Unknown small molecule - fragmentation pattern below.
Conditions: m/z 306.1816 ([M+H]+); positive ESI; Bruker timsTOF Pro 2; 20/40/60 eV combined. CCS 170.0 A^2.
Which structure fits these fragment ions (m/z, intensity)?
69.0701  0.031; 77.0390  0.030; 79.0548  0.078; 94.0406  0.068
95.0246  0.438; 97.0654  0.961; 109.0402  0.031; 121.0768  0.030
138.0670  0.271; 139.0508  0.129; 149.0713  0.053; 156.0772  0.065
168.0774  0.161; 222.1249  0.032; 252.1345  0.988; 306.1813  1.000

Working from [M+H]+: M = 306.1816 - 1.0073 = 305.1743 Da.
At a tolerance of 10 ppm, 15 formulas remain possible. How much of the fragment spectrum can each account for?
C9H23N9OS -1.0 ppm, 98%
C16H23N3O3 +1.3 ppm, 100%
C10H24N7O2P +4.6 ppm, 98%
C9H20FN9O2 +6.3 ppm, 98%
C14H22F3N3O +9.3 ppm, 95%
Parsimony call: C16H23N3O3 (+1.3 ppm, RDBE 7) beats C9H23N9OS, which covers the fragments equally but needs more heteroatom kinds.
Can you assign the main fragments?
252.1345 C12H18N3O3+, loss of C4H6
222.1249 C11H16N3O2+, loss of C5H8O
168.0774 C7H10N3O2+, loss of C9H14O
149.0713 C8H9N2O+, loss of C8H15NO2
138.0670 C6H8N3O+, loss of C10H16O2
97.0654 C6H9O+, loss of C10H15N3O2
95.0246 C4H3N2O+, loss of C12H21NO2
94.0406 C4H4N3+, loss of C12H20O3
79.0548 C6H7+, loss of C10H17N3O3
Substructures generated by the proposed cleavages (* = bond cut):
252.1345 *n1nccc1C(=O)N1CCOC2(CCCOC2)C1
222.1249 *CN(CCO*)C(=O)c1ccnn1C1CCC1
149.0713 *C(=O)c1ccnn1C1CCC1
97.0654 *CC1(*)CCCOC1
Pretty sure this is 4-(1-cyclobutyl-1H-pyrazole-5-carbonyl)-1,8-dioxa-4-azaspiro[5.5]undecane, C16H23N3O3, SMILES O=C(c1ccnn1C1CCC1)N1CCOC2(CCCOC2)C1.
Stereochemistry: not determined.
